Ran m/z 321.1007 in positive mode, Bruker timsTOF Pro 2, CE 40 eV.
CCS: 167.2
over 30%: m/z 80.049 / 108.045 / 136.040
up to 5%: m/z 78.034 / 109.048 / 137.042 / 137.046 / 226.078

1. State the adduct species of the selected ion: [M+H]+
2. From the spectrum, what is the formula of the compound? C16H17ClN2O3
3. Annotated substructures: amide; benzene ring; pyridine; aryl chloride
4. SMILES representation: CC(CNC(=O)Cn1ccccc1=O)Oc1ccc(Cl)cc1
